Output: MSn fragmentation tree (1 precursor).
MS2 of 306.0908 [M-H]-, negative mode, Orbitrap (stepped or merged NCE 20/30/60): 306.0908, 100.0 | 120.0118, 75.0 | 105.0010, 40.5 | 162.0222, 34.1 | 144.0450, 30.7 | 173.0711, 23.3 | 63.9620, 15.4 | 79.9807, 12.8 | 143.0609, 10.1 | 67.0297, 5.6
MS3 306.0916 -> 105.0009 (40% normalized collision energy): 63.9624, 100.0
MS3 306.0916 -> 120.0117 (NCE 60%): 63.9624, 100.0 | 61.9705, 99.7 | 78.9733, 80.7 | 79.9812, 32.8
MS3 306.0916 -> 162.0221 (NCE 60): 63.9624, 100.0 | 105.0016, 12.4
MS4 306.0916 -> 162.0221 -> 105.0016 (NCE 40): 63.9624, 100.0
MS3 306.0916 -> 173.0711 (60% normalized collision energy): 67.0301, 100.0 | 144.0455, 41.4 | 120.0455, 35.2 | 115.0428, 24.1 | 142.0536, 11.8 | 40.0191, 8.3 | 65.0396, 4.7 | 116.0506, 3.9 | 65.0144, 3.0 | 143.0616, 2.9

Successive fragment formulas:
C14H16N3O3S- -(C11H11N3O)-> C3H5O2S-
C14H16N3O3S- -(C11H10N2O)-> C3H6NO2S-
C14H16N3O3S- -(C9H8N2)-> C5H8NO3S- -(C2H3NO)-> C3H5O2S-
C14H16N3O3S- -(C4H7NO2S)-> C10H9N2O-
Deduce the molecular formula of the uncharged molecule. C14H17N3O3S
Known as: N-{2-hydroxy-2-[4-(1H-pyrazol-1-yl)phenyl]ethyl}cyclopropanesulfonamide
Give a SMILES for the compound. c1ccnn1-c1ccc(C(O)CNS(=O)(=O)C2CC2)cc1
